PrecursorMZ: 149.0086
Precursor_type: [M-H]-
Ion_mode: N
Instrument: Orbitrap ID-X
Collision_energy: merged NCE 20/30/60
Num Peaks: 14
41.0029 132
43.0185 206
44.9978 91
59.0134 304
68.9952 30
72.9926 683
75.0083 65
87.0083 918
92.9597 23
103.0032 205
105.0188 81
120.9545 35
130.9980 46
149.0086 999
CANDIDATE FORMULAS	C4H6O6 (-3.7 ppm)
FORMULA	C4H6O6
CLASS	Organooxygen compounds / Carbohydrates and carbohydrate conjugates
NP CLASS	Fatty acids / Fatty Acids and Conjugates
NAME	Tartaric acid
SMILES	O=C(O)C(O)C(O)C(=O)O
